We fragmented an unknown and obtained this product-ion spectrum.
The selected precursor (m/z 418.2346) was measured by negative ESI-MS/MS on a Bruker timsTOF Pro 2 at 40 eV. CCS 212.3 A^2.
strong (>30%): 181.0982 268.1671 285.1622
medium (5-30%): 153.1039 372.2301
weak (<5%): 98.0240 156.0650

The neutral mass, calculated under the [M+HCOO]- assumption, is 418.2346 - 44.9982 = 373.2364 Da.
Accurate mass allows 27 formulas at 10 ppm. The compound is C21H31N3O3 (-0.4 ppm, 8 rings plus double bonds).
Interpreting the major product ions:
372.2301 C21H30N3O3-, loss of formic acid from the adduct (CH2O2)
285.1622 C17H21N2O2-, loss of C5H11NO3
268.1671 C13H22N3O3-, loss of C9H10O2
181.0982 C9H13N2O2-, loss of C13H19NO3
153.1039 C8H13N2O-, loss of C14H19NO4
Our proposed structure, COCCN1CC(C(=O)NC2CCN(CCc3ccccc3)CC2)CC1=O, matches the formula C21H31N3O3.
